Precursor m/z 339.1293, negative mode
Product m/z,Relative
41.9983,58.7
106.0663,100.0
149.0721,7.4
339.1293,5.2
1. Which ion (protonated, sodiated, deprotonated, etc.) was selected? [M-H]-
2. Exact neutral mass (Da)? 340.1358
3. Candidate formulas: C18H20N4OS (+2.3 ppm), C12H22F2N4O3S (-4.4 ppm), C7H20ClF3N8O2 (+4.7 ppm); 27 CHNOPSFCl formulas within 5 ppm
4. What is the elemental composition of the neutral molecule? C18H20N4OS
5. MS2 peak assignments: 149.0721 C8H9N2O-, 106.0663 C7H8N-, 41.9983 CNO-
6. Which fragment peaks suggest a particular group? 41.9983 = cyanate
7. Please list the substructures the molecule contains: urea; benzene ring; thiophene; imidazole
8. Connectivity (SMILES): Cc1ccccc1NC(=O)NCCc1nc(-c2cccs2)cn1C
9. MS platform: Orbitrap ID-X
10. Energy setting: 20% (normalized)
